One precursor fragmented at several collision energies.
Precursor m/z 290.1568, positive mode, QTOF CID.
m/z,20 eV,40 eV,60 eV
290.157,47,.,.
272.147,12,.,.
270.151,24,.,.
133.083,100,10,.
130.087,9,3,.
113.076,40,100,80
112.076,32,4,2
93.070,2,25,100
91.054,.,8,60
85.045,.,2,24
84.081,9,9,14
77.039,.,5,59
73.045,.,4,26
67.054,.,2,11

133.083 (C7H11F2+) dominates at low energy and 93.070 (C7H9+) at high energy.
adduct: [M+H]+
fragments: 272.147 C14H20F2NO2+; 270.151 C14H21FNO3+; 133.083 C7H11F2+; 113.076 C7H10F+; 112.076 C6H10NO+; 93.070 C7H9+; 91.054 C7H7+; 85.045 C5H6F+
formula: C14H21F2NO3
name: 1-(4,4-difluoro-1-methylcyclohexanecarbonyl)piperidine-3-carboxylic acid
smiles: CC1(C(=O)N2CCCC(C(=O)O)C2)CCC(F)(F)CC1
